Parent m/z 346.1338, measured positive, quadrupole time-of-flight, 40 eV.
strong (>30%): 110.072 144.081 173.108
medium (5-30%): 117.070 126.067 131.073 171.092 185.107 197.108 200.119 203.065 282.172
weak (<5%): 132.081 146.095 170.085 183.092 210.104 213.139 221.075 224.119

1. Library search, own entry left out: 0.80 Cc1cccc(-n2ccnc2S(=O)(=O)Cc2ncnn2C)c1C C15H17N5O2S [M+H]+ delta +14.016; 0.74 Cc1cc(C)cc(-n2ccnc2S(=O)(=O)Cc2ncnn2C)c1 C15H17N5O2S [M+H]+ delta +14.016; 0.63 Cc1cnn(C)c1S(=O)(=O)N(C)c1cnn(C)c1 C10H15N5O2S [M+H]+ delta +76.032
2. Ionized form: [M+H]+
3. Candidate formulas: C16H19N5O2S (+1.7 ppm), C14H26Cl2FNO3 (-2.5 ppm), C13H15N9O3 (-9.5 ppm); 67 CHNOPSFCl formulas within 10 ppm
4. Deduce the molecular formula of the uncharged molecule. C16H19N5O2S
5. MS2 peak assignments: 203.065 C11H11N2S+, 173.108 C11H13N2+, 171.092 C11H11N2+, 170.085 C11H10N2+, 110.072 C5H8N3+
6. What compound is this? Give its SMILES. Cc1ccc(C)c(-n2ccnc2S(=O)(=O)Cc2nnc(C)n2C)c1
7. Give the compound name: 3-({[1-(2,5-dimethylphenyl)-1H-imidazol-2-yl]sulfonyl}methyl)-4,5-dimethyl-4H-1,2,4-triazole
